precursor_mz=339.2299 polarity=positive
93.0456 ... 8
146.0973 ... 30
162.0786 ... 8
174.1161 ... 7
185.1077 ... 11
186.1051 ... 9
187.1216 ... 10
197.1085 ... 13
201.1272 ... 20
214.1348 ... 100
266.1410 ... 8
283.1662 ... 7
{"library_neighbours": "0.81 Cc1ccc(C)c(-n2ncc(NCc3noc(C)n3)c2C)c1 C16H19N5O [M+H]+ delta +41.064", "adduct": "[M+H]+", "formula": "C19H26N6", "smiles": "Cc1ccc(C)c(-n2ncc(NCc3ncnn3C(C)(C)C)c2C)c1", "instrument": "Bruker timsTOF Pro 2", "collision_energy": "40 eV", "ccs": "190.0"}
